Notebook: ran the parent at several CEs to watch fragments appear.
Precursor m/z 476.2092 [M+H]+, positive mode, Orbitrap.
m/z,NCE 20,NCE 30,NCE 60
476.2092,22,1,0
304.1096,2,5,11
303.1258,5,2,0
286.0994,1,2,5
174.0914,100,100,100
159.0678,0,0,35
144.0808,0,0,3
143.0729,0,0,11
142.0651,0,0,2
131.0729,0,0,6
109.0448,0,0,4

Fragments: 174.0914 C11H12NO+
Formula: C26H26FN5O3
Smiles: COc1ccc2[nH]cc(CCNC(=O)c3cc4n(n3)CCCN(Cc3ccc(F)cc3)C4=O)c2c1
